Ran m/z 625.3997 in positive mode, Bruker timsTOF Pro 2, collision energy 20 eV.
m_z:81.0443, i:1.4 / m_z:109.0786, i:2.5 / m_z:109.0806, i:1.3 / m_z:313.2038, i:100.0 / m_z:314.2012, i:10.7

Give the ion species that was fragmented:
[2M+H]+
Identify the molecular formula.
C18H24N4O
What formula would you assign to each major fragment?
313.2038 C18H25N4O+
Output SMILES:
O=C(c1ccc(C)cc1)N1CCN(Cc2ccnn2CC)CC1
